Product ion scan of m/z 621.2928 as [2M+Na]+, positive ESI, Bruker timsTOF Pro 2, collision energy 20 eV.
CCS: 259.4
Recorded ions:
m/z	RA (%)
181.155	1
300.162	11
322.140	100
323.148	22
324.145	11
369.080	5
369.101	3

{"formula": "C18H21NO3", "fragments": "322.140 C18H21NNaO3+"}
